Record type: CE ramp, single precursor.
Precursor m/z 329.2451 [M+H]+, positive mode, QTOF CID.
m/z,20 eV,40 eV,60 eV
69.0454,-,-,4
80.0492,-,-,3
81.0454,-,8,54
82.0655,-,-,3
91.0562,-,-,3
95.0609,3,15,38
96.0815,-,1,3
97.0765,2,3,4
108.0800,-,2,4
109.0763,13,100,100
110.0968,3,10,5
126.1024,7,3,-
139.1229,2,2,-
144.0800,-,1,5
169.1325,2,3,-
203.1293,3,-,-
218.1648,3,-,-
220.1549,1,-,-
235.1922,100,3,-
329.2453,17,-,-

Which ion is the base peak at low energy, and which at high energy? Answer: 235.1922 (C13H23N4+) and 109.0763 (C6H9N2+), respectively.
1. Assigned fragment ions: 235.1922 C13H23N4+, 110.0968 C7H12N+, 109.0763 C6H9N2+, 95.0609 C5H7N2+, 81.0454 C4H5N2+
2. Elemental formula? C18H28N6
3. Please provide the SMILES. c1[nH]nc(C)c1CN(Cc1nccn1CC)C1CC12CCNCC2
